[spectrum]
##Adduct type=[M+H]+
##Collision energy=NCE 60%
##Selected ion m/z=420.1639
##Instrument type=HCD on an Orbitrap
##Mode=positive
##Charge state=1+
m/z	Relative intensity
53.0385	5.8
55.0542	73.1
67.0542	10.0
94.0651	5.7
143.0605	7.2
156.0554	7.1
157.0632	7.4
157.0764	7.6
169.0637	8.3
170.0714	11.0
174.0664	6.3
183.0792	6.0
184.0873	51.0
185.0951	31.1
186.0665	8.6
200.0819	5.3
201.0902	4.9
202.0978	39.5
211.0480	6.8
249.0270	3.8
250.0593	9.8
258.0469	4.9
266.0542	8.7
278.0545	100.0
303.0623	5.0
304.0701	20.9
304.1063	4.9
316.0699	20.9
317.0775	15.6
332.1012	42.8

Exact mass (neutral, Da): 419.1569
Parent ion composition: C20H21F3N5O2+
Annotate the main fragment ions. 332.1012 C17H13F3N3O+; 278.0545 C13H7F3N3O+; 202.0978 C11H12N3O+; 184.0873 C11H10N3+; 55.0542 C4H7+
Annotate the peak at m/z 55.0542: C4H7+
What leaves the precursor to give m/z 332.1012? C3H8N2O
Proposed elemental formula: C20H20F3N5O2
Proposed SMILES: CC(NCc1nc2ccc(Oc3cc(F)c(F)c(F)c3)nc2n1C1CCC1)C(N)=O
